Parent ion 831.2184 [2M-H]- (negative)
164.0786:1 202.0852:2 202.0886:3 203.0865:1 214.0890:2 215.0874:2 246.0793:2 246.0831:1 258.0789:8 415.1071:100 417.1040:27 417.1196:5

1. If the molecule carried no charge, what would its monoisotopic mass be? 416.1139
2. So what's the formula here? C21H21ClN2O5
3. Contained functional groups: carboxylic acid; amide; lactam; methoxy; benzene ring; aryl chloride
4. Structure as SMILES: COc1ccc(Cl)cc1N1CC(C(=O)NC(Cc2ccccc2)C(=O)O)CC1=O
5. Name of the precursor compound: 2-{[1-(5-chloro-2-methoxyphenyl)-5-oxopyrrolidin-3-yl]formamido}-3-phenylpropanoic acid
6. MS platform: Bruker timsTOF Pro 2
7. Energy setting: 40 eV
8. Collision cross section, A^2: 272.2
